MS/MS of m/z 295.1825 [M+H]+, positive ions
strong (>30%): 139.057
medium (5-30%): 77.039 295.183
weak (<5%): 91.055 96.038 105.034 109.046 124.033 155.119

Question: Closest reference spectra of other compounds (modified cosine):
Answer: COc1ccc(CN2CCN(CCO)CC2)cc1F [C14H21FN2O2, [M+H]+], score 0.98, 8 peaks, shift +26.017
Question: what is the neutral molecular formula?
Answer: C16H23FN2O2
Question: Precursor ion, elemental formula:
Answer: C16H24FN2O2+
Question: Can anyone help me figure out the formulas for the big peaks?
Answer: 139.057 C8H8FO+; 96.038 C6H5F+
Question: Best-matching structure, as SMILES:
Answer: c1cc(CN2CCCC(CC(N)=O)CC2)cc(F)c1OC
Question: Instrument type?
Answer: Bruker timsTOF Pro 2
Question: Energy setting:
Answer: stepped 20/40/60 eV
Question: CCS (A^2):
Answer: 168.5
